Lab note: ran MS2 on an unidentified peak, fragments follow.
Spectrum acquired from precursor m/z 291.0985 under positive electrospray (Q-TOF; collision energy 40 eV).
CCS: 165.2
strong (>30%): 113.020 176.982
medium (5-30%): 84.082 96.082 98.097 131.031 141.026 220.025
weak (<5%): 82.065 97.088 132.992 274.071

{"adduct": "[M+H]+", "formula": "C12H16F2N2O2S", "smiles": "Fc1cc(F)cc(S(=O)(=O)N2CCCCC2CN)c1"}
